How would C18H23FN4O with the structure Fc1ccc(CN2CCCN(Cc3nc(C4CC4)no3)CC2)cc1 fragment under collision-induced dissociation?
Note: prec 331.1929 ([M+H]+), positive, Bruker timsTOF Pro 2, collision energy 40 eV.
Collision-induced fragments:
strong (>30%): 109.045 [C7H6F+] 158.061 176.144
medium (5-30%): 221.146 [C13H18FN2+] 91.054 [C7H7+] 84.081 [C5H10N+] 164.088 [C10H11FN+] 152.088 [C9H11FN+] 178.103 [C11H13FN+] 117.070 [C9H9+] 85.076 98.097 [C6H12N+] 82.065 [C5H8N+]
weak (<5%): 81.070 [C6H9+] 159.118 176.087 [C11H11FN+]
Collision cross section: 176.3
